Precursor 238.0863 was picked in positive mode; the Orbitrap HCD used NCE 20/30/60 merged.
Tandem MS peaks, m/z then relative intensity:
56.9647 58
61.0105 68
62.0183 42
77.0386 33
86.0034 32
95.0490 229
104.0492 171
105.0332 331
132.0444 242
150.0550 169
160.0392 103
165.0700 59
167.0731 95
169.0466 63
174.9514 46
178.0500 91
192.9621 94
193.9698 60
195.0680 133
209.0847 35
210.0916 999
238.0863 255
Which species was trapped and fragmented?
[M+H-H2O]+
Give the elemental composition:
C15H13NO3
Which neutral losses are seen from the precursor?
CO (carbon monoxide) to 210.0916
Assigned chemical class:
Benzene and substituted derivatives / Benzophenones
Please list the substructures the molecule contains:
carboxylic acid, ketone, aniline nitrogen, benzene ring
Any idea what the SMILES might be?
C(=O)(O)Cc1cccc(C(=O)c2ccccc2)c1N
Identity:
Amfenac
